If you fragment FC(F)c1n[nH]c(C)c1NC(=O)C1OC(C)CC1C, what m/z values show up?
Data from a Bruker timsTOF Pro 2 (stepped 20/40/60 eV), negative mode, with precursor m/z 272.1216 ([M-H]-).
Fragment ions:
peak 93.0346 I=2 | peak 95.0503 I=6 | peak 139.0760 I=14 | peak 232.1091 I=100 | peak 252.1155 I=8
CCS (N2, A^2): 159.2
